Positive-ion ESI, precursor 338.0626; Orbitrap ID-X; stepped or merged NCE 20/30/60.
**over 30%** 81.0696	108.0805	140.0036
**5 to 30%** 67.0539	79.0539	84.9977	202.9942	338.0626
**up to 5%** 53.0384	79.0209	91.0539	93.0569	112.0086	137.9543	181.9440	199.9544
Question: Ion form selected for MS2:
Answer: [M+H]+
Question: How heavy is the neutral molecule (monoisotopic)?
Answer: 337.0555
Question: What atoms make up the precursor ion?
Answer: C14H16N3O3S2+
Question: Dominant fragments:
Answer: 202.9942 C6H7N2O2S2+; 108.0805 C7H10N+; 81.0696 C6H9+; 79.0539 C6H7+; 67.0539 C5H7+
Question: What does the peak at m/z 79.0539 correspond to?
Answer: C6H7+
Question: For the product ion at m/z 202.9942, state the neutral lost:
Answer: C8H9NO
Question: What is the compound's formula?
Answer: C14H15N3O3S2
Question: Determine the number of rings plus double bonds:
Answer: 9
Question: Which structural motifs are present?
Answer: nitrile, thiophene
Question: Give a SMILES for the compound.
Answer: o1nc(-c2ccsc2S(C)(=O)=O)nc1C1(C#N)CCCCC1
